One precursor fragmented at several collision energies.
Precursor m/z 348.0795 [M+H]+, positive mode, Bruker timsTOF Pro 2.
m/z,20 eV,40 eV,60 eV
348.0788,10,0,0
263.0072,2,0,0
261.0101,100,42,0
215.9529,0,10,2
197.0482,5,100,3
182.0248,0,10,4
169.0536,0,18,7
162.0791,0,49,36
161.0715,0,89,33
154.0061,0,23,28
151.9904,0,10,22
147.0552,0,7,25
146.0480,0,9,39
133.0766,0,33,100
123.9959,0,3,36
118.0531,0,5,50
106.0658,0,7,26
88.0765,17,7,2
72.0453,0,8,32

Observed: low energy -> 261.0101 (C9H10ClN2O3S+) base peak; high energy -> 133.0766 (C8H9N2+) base peak.
Formula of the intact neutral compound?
C13H18ClN3O4S
Structure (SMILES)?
c1cc(NS(=O)(=O)N2CC(OC)C2)cc(Cl)c1C(=O)N(C)C
